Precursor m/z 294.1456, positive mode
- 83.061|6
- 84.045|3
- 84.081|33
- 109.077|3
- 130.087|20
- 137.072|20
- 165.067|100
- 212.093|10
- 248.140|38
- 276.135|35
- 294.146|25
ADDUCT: [M+H]+
CANDIDATE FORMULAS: C14H19N3O4 (+2.6 ppm), C12H21F2N3OS (+3.4 ppm), C12H24FN3S2 (-4.2 ppm), C8H20N7O3P (+6.1 ppm), C15H20FN3S (+7.3 ppm); 21 CHNOPSFCl formulas within 10 ppm
FORMULA: C14H19N3O4
SMILES: O=C(O)C1CCCCN1C(=O)CCc1nc(C2CC2)no1
INSTRUMENT: Bruker timsTOF Pro 2
COLLISION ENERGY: 20 eV
CCS: 167.5
